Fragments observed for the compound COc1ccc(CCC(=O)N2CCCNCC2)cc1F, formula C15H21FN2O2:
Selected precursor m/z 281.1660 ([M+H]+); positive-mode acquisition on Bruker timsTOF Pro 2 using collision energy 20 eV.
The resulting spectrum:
[101.108, 54]
[139.056, 10]
[238.125, 46]
[281.166, 100]
Collision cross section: 158.6
